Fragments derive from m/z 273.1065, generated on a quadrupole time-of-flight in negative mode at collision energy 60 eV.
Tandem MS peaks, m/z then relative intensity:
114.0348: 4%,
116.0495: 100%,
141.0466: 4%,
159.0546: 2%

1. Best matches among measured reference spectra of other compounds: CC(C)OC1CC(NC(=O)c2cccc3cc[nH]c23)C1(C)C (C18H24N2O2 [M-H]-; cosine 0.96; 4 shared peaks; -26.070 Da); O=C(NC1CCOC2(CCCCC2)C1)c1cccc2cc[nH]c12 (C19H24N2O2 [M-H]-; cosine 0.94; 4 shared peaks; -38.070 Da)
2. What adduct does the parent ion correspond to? [M-H]-
3. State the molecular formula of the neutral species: C15H18N2OS
4. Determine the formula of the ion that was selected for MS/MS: C15H17N2OS-
5. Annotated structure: c1ccc2cc[nH]c2c1C(=O)N1CCSC(C)C1C
6. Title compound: 7-(2,3-dimethylthiomorpholine-4-carbonyl)-1H-indole
